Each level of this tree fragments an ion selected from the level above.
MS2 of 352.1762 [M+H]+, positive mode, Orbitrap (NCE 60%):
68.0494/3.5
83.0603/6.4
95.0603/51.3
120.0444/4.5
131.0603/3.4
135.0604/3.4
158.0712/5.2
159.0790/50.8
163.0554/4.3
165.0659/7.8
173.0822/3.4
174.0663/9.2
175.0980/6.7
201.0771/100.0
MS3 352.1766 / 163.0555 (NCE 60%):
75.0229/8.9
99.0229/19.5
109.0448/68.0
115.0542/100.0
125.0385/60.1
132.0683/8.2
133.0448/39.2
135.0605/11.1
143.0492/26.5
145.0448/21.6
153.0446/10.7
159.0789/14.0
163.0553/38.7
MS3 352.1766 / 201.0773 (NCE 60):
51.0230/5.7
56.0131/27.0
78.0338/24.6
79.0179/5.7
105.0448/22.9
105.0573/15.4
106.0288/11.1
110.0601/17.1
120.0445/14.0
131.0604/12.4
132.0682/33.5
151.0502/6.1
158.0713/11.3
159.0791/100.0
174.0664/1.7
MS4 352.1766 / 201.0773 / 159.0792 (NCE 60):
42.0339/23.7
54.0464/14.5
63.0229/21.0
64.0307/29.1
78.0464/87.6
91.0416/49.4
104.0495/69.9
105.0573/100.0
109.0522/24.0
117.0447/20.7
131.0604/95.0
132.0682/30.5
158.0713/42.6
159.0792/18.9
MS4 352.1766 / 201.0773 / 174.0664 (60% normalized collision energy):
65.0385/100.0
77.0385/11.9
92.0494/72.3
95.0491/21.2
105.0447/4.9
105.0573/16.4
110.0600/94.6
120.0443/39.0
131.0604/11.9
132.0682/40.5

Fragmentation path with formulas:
C19H22N5O2+, minus C9H13NO gives C10H9N4O+, minus CNO gives C9H9N3+
C19H22N5O2+, minus C9H13NO gives C10H9N4O+, minus CHN gives C9H8N3O+
{"formula": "C19H21N5O2", "smiles": "COc1cccc(CCNC(=O)NCc2ccc(-n3ccnc3)nc2)c1"}
